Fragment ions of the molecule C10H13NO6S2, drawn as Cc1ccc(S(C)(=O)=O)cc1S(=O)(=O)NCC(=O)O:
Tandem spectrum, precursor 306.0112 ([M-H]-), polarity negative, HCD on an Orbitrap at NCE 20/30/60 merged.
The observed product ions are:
63.962(0.16) O2S-|78.986(1.00) CH3O2S-|106.043(0.03)|154.010(0.03) C7H6O2S-|169.033(0.56) C8H9O2S-|184.044(0.03)|198.059(0.03)|232.994(0.83) C8H9O4S2-|248.005(0.15) C8H10NO4S2-|306.011(0.75) C10H12NO6S2-
